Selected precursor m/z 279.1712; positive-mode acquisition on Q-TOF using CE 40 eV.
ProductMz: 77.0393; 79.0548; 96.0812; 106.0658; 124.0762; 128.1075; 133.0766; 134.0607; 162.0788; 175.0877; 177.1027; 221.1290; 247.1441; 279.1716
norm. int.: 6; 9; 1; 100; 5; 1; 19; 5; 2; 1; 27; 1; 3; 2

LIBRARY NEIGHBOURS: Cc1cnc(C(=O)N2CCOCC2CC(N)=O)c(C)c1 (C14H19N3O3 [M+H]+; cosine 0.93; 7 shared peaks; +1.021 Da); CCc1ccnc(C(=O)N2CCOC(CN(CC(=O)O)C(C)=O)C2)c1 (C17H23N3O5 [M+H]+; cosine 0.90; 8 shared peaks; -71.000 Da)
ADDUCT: [M+H]+
NEUTRAL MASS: 278.1630
FORMULA: C15H22N2O3
PRECURSOR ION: C15H23N2O3+
GROUPS: amide, methoxy, pyridine
SMILES: CCc1ccnc(C(=O)N(CCOC)C2CCOC2)c1
NAME: 4-ethyl-N-(2-methoxyethyl)-N-(oxolan-3-yl)pyridine-2-carboxamide
